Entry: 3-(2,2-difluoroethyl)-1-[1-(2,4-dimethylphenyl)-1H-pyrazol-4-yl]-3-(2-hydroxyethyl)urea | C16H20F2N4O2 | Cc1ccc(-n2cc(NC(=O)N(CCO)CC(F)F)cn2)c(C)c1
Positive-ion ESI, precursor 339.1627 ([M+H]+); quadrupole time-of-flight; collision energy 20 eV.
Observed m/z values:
ProductMz  I(rel)
=====================
126.073    79
188.119    64
214.098    999
339.164    808
CCS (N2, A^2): 184.6
